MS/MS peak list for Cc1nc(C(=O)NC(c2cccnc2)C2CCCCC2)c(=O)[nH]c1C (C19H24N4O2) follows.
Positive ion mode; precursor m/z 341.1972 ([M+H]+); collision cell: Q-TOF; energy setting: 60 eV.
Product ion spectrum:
Tall, above 30% of base peak: 92.050 [C6H6N+]; 93.057 [C6H7N+]; 106.066 [C7H8N+]; 118.065 [C8H8N+]; 123.056 [C6H7N2O+]; 146.097 [C10H12N+]; 174.129 [C12H16N+]
Medium, 5-30%: 94.065 [C6H8N+]; 117.058 [C8H7N+]; 130.066 [C9H8N+]; 132.081 [C9H10N+]
